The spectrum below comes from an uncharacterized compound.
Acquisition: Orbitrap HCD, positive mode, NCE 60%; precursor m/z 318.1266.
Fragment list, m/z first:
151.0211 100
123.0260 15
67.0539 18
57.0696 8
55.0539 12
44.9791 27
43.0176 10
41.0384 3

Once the [M+H]+ adduct is accounted for, M = 318.1266 - 1.0073 = 317.1193 Da.
Exam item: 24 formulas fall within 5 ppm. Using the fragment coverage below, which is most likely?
C11H20ClN7S +1.2 ppm, 95%
C16H19N3O2S -1.5 ppm, 100%
C9H16FN9OS +3.4 ppm, 100%
Result: C16H19N3O2S (-1.5 ppm, RDBE 9). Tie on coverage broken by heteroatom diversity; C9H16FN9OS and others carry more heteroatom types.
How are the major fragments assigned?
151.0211 C8H7OS+, loss of C8H13N3O
123.0260 C7H7S+, loss of C9H13N3O2
67.0539 C5H7+, loss of C11H13N3O2S
57.0696 C4H9+, loss of C12H11N3O2S; butyl cation
55.0539 C4H7+, loss of C12H13N3O2S
44.9791 CHS+, loss of C15H19N3O2
43.0176 C2H3O+, loss of C14H17N3OS
Likely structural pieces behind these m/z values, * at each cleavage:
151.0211 *C(=O)c1ccccc1SC
123.0260 *c1ccccc1SC
With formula C16H19N3O2S, the structure that explains the spectrum is CSc1ccccc1C(=O)Nc1cnn(C2CCOCC2)c1.
